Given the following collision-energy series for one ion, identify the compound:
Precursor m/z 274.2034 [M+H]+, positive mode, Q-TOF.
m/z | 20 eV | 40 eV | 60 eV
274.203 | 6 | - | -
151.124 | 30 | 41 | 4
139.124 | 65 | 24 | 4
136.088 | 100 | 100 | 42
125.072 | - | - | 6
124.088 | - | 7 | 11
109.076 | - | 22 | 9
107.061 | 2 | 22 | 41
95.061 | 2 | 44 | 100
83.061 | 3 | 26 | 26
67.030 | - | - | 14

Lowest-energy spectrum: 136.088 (C7H10N3+) on top. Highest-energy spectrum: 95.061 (C5H7N2+) on top.
Question: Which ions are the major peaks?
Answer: 151.124 C9H15N2+; 139.124 C8H15N2+; 136.088 C7H10N3+; 124.088 C6H10N3+; 109.076 C6H9N2+; 107.061 C6H7N2+; 95.061 C5H7N2+; 83.061 C4H7N2+
Question: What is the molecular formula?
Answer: C15H23N5
Question: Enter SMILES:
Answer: C(Nc1nc(C)cc(C)n1)c1cn(CCCC)nc1C
